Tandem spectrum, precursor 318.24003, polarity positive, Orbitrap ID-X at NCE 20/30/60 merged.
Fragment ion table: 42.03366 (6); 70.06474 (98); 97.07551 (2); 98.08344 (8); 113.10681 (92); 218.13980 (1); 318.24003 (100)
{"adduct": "[M+H]+", "formula": "C16H27N7", "smiles": "CCN(CC)c1cc(C)nc2nc(CN3CCN(C)CC3)nn12", "name": "N,N-DIETHYL-5-METHYL-2-[(4-METHYLPIPERAZIN-1-YL)METHYL]-[1,2,4]TRIAZOLO[1,5-A]PYRIMIDIN-7-AMINE"}
